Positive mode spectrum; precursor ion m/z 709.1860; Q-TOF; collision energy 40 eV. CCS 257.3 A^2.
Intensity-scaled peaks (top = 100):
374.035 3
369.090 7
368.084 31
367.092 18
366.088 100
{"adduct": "[2M+Na]+", "formula": "C16H19ClFNO4"}
